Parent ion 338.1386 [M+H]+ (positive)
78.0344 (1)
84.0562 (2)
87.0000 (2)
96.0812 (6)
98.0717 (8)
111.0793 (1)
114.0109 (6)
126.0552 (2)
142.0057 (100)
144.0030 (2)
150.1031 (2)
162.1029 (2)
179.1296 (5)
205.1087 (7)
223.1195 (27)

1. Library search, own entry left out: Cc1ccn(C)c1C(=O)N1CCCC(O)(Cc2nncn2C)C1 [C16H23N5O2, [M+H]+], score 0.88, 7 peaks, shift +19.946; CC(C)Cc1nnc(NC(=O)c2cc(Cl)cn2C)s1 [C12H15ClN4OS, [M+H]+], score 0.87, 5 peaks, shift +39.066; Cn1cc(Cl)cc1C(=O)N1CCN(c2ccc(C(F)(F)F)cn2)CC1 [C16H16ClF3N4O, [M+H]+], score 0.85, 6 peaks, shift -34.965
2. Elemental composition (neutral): C15H20ClN5O2
3. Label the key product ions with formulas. 223.1195 C10H15N4O2+, 142.0057 C6H5ClNO+, 98.0717 C4H8N3+
4. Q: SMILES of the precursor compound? Cn1cc(Cl)cc1C(=O)N1CCCC(O)(Cc2nncn2C)C1
5. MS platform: Bruker timsTOF Pro 2
6. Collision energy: 40 eV
7. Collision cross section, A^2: 178.2
